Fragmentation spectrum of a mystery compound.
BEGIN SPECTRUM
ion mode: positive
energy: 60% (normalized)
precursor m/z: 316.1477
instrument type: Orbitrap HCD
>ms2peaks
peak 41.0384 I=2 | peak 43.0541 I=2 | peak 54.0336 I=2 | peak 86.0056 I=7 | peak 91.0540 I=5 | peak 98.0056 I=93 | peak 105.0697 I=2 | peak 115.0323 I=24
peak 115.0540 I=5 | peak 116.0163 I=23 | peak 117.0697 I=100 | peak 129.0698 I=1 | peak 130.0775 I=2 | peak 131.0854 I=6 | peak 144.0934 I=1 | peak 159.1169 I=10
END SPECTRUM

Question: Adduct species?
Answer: [M+H]+
Question: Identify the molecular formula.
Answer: C17H21N3OS
Question: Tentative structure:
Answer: CC1(C)CCC(NC(=O)NCc2nccs2)c2ccccc21
